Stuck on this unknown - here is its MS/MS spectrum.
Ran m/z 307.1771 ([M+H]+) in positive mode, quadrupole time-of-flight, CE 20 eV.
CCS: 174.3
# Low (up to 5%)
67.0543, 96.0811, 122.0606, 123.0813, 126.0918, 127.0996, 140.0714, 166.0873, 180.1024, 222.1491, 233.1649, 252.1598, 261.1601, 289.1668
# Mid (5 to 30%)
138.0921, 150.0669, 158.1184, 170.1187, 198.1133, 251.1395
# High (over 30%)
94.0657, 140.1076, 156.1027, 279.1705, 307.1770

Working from [M+H]+: M = 307.1771 - 1.0073 = 306.1698 Da.
Filtering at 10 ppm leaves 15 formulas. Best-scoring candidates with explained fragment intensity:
C15H22N4O3 +2.1 ppm, 50%
C13H24F2N4S +2.8 ppm, 45%
C13H27N2O4P -3.3 ppm, 29%
C10H23ClN8O +4.9 ppm, 42%
Second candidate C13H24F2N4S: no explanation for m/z 180.1024. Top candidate C15H22N4O3: C10H14NO2+.
Most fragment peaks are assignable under C15H22N4O3, so it is kept (+2.1 ppm, RDBE 7).
Fragment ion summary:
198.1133 C10H16NO3+, loss of C5H7N3
170.1187 C9H16NO2+, loss of C6H7N3O
158.1184 C8H16NO2+, loss of C7H7N3O
156.1027 C8H14NO2+, loss of C7H9N3O
150.0669 C7H8N3O+, loss of C8H15NO2
140.1076 C8H14NO+, loss of C7H9N3O2
138.0921 C8H12NO+, loss of C7H11N3O2
122.0606 C7H8NO+, loss of C8H15N3O2
94.0657 C6H8N+, loss of C9H15N3O3
Fragment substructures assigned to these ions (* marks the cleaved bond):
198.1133 *CC(=O)N1CCCCC1CCC(=O)O
170.1187 *C(=O)CCC1CCCCN1C(*)=O
158.1184 *N1CCCCC1CCC(=O)O
156.1027 *N1CCCCC1CCC(=O)O
Compound: O=C(O)CCC1CCCCN1C(=O)Cn1cc(C2CC2)nn1; Formula: C15H22N4O3
